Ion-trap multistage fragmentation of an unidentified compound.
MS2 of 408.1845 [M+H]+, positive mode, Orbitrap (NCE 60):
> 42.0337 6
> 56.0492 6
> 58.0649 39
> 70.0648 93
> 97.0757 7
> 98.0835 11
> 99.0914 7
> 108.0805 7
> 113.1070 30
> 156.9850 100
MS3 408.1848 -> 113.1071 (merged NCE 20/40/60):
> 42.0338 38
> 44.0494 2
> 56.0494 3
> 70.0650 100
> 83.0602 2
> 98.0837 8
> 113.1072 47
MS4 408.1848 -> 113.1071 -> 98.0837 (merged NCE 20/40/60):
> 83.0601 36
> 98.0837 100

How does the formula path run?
C21H28ClFN3O2+ -(C15H15ClFNO2)-> C6H13N2+ -(CH3)-> C5H10N2+
What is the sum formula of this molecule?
C21H27ClFN3O2
Inferred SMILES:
CN1CCN(CC#CCOC2CCN(C(=O)c3c(F)cccc3Cl)CC2)CC1
